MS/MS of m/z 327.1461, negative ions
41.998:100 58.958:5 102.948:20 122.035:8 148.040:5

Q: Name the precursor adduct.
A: [M-H]-
Q: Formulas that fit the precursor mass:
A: C17H20N4O3 (-0.5 ppm), C16H28Cl2F2 (-0.7 ppm), C9H24N6O5S (+1.5 ppm), C12H20F4N4O2 (+3.5 ppm), C16H24O7 (+3.6 ppm); 23 CHNOPSFCl formulas within 5 ppm
Q: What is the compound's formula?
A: C17H20N4O3
Q: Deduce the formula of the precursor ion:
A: C17H19N4O3-
Q: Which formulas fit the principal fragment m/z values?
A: 41.998 CNO-
Q: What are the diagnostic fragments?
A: 41.998 = cyanate
Q: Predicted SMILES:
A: c1(OC(C)C)ccc(C(=O)NCCNC(=O)c2cnccn2)cc1
Q: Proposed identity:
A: N-{2-[(4-isopropoxybenzoyl)amino]ethyl}-2-pyrazinecarboxamide
Q: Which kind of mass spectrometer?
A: Orbitrap ID-X
Q: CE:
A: NCE 60%
